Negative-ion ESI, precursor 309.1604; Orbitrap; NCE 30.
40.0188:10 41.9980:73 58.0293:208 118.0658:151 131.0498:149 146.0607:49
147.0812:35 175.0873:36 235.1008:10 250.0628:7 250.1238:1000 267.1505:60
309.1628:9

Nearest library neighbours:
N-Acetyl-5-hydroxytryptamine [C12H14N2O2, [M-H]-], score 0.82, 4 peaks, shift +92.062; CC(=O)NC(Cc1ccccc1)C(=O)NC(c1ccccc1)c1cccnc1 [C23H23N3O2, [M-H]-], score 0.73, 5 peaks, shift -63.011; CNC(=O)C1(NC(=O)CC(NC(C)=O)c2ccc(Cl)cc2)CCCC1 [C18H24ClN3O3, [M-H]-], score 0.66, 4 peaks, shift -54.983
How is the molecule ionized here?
[M-H]-
Which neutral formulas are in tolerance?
C16H26ClF3 (+0.5 ppm), C14H23ClN6 (+1.3 ppm), C19H22N2O2 (-1.5 ppm), C14H22F4N2O (+2.7 ppm), C14H25F3N2S (-4.4 ppm); 12 CHNOPSFCl formulas within 5 ppm
Q: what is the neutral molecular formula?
C19H22N2O2
What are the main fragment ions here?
267.1505 C17H19N2O-; 250.1238 C17H16NO-; 175.0873 C10H11N2O-; 146.0607 C9H8NO-; 131.0498 C9H7O-; 118.0658 C8H8N-; 58.0293 C2H4NO-; 41.9980 CNO-
Best-matching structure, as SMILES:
CC(=O)NC(Cc1ccccc1)C(=O)NC(C)c1ccccc1
Compound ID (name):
2-(acetylamino)-3-phenyl-N-(1-phenylethyl)propanamide
